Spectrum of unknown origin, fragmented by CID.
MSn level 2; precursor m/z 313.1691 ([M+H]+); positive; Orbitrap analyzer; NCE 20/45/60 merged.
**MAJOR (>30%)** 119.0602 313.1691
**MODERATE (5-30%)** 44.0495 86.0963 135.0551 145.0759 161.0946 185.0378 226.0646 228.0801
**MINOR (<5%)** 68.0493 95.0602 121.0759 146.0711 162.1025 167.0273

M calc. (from [M+H]+): 313.1691 - 1.0073 = 312.1618 Da
5 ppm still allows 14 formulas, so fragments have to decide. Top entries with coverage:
C14H24N4O2S -0.6 ppm, 100%
C12H18F2N8 -1.4 ppm, 92%
C22H20N2 -2.6 ppm, 71%
C16H25ClN2O2 +4.4 ppm, 57%
C15H25N2O3P +4.9 ppm, 61%
C12H18F2N8 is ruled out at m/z 167.0273, a fragment that C14H24N4O2S explains as C7H7N2OS+.
The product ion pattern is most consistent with C14H24N4O2S (mass error -0.6 ppm, RDBE 5).
Which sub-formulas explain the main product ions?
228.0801 C9H14N3O2S+, loss of C5H11N
161.0946 C9H11N3+, loss of C5H14NO2S
119.0602 C7H7N2+, loss of C7H18N2O2S
86.0963 C5H12N+, loss of C9H13N3O2S
44.0495 C2H6N+, loss of C12H19N3O2S
Fragment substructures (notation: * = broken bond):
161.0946 *c1cccnc1N1CCN(*)CC1
ID: CCNS(=O)(=O)c1cccnc1N1CCN(C(C)C)CC1  FORMULA: C14H24N4O2S
Isomers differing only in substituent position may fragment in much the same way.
